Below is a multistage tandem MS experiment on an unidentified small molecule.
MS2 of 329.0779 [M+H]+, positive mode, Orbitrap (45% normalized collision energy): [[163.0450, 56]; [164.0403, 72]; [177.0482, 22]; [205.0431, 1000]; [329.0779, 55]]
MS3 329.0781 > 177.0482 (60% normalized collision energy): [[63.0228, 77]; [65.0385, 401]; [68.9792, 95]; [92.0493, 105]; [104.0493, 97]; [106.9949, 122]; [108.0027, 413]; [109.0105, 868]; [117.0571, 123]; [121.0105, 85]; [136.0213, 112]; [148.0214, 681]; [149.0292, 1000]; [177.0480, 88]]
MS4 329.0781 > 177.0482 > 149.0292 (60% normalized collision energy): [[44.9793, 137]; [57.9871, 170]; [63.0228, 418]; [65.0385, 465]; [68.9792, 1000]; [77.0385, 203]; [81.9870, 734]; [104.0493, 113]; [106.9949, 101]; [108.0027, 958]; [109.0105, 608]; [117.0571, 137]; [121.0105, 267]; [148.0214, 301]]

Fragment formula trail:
C17H17N2OS2+ -(C8H8OS)-> C9H9N2S+ -(CH2N)-> C8H7NS+
Formula	C17H16N2OS2
Smiles	Cc1ccc(SCC(=O)Nc2ccc3nc(C)sc3c2)cc1
